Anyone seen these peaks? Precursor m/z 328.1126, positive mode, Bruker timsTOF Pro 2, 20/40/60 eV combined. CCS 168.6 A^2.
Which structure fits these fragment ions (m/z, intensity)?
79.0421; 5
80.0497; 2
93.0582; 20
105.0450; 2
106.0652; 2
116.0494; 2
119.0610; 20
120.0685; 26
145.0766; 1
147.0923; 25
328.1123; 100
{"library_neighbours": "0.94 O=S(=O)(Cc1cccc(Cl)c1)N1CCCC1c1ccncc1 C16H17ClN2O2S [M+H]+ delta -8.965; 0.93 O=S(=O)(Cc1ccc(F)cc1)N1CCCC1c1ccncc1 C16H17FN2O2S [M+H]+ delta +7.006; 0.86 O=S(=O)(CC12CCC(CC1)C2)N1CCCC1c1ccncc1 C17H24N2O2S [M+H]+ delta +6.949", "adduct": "[M+H]+", "candidate_formulas": "C15H22NO3PS (-1.5 ppm), C12H20F2NO5P (+1.9 ppm), C11H16F3N3O5 (+3.4 ppm), C17H17N3O2S (+3.6 ppm); 57 CHNOPSFCl formulas within 10 ppm", "formula": "C17H17N3O2S", "rdbe": "11", "groups": "nitrile, sulfonamide, benzene ring, pyridine, pyrrolidine", "smiles": "N#Cc1cccc(CS(=O)(=O)N2CCCC2c2ccncc2)c1"}
